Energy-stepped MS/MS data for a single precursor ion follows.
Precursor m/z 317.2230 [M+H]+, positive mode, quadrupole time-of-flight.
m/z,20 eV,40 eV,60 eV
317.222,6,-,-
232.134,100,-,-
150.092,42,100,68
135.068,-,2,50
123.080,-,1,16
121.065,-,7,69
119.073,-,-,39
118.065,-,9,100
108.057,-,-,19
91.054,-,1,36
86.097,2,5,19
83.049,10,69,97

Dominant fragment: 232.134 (C14H18NO2+) at low energy, 118.065 (C8H8N+) at high energy.
Q: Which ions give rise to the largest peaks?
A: 232.134 C14H18NO2+; 150.092 C9H12NO+; 135.068 C8H9NO+; 123.080 C8H11O+; 121.065 C8H9O+; 119.073 C8H9N+; 118.065 C8H8N+; 108.057 C7H8O+
Q: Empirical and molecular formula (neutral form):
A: C19H28N2O2
Q: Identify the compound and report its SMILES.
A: COc1ccc(C(CNC(=O)C2CC2C)N2CCCCC2)cc1
